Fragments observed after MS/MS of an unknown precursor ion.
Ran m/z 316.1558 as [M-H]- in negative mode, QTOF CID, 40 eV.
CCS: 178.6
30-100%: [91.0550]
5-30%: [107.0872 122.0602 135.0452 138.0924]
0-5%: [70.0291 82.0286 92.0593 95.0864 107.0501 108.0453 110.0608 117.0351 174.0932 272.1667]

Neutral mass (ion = [M-H]-): 316.1558 + 1.0073 = 317.1631 Da.
Elemental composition C18H23NO4 (+1.2 ppm, RDBE 8), picked from 26 formulas within 10 ppm.
With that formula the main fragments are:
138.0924 C8H12NO-, loss of C10H10O3
135.0452 C8H7O2-, loss of C10H15NO2
122.0602 C7H8NO-, loss of C11H14O3
107.0872 C8H11-, loss of C10H11NO4
91.0550 C7H7-, loss of C11H15NO4
Identification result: rac-4-(2-{[(1R,2S)-2-(oxan-4-yl)cyclopropyl]formamido}ethyl)benzoic acid (C18H23NO4) with SMILES O=C(O)c1ccc(CCNC(=O)C2CC2C2CCOCC2)cc1.
